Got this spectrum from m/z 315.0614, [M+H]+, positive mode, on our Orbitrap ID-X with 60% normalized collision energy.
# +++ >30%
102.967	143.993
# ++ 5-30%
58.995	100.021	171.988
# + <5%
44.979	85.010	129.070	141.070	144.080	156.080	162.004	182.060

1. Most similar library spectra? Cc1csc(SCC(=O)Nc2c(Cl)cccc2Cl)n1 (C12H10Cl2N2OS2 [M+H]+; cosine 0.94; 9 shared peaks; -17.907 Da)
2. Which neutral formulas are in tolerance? C8H15F5N2OS2 (-1.5 ppm), C16H14N2OS2 (-2.0 ppm), C10H13F3N2O4S (-2.2 ppm), C9H16Cl2N4O4 (-2.3 ppm), C13H15O7P (-4.5 ppm); 44 CHNOPSFCl formulas within 5 ppm
3. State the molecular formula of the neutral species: C16H14N2OS2
4. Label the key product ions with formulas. 171.988 C6H6NOS2+; 143.993 C5H6NS2+; 58.995 C2H3S+
5. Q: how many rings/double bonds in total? 11
6. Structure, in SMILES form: Cc1csc(SCC(=O)Nc2ccc3ccccc3c2)n1
